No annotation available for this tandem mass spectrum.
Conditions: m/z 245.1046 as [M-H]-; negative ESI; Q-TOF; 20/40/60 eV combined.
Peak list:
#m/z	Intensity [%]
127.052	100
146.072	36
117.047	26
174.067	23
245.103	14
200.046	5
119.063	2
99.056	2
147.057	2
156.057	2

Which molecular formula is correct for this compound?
C12H14N4O2
Resolved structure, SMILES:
CCNC(=O)CNC(=O)c1ccc(C#N)c(C)n1
